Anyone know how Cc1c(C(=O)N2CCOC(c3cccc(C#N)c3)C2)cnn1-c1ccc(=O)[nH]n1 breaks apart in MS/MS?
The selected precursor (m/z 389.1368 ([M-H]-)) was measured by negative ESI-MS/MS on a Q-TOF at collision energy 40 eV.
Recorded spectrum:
ions <- data.frame(Mz = c(102.0348, 116.0517, 117.0459, 119.0613, 144.0461, 145.0430, 147.0565, 157.0779, 173.0366, 187.0875, 191.0464, 216.0775, 295.1206, 319.1195, 333.1347, 389.1374),
  y = c(0.08, 0.03, 0.05, 0.09, 0.51, 0.08, 0.58, 0.07, 0.08, 0.04, 0.25, 0.03, 0.34, 0.03, 0.05, 1.00))
Ion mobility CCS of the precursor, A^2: 197.9
